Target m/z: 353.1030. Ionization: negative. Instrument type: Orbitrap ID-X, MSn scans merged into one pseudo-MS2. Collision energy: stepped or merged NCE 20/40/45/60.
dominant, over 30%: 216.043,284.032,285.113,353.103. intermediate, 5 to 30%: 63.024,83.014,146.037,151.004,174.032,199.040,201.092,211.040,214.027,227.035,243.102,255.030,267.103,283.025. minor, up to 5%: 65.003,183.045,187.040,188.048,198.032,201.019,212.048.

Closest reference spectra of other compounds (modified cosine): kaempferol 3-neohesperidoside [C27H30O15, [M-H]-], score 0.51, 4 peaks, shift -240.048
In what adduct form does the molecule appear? [M-H]-
Which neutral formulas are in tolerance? C20H18O6 (-0.2 ppm), C11H20FN4O6P (-0.5 ppm), C10H16F2N6O6 (+1.0 ppm), C16H22F4S2 (+1.0 ppm), C13H15FN6O5 (+4.2 ppm); 52 CHNOPSFCl formulas within 5 ppm
Top-ranked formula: C20H18O6
Compound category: Isoflavonoids
Contained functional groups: phenol, benzene ring, prenyl
Molecule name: Licoisoflavone A
Canonical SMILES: CC(C)=CCc1c(O)ccc(-c2coc3cc(O)cc(O)c3c2=O)c1O
